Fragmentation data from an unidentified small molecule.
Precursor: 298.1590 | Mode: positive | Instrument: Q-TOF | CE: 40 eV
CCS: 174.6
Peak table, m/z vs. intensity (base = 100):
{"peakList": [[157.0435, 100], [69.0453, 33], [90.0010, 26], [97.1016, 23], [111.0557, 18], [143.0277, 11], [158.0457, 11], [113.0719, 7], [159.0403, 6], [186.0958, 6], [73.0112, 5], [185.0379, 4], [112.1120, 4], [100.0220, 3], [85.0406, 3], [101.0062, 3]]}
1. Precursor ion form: [M+H]+
2. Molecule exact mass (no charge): 297.1511
3. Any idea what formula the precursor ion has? C14H24N3O2S+
4. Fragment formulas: 157.0435 C6H9N2OS+; 90.0010 C2H4NOS+; 69.0453 C3H5N2+
5. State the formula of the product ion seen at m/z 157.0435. C6H9N2OS+
6. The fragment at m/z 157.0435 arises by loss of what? C8H15NO
7. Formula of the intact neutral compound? C14H23N3O2S
8. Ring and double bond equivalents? 5
9. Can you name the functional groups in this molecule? amide; thioether
10. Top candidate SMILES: C1CC(C)CCC1NC(=O)CSC(C)c1nc(C)no1
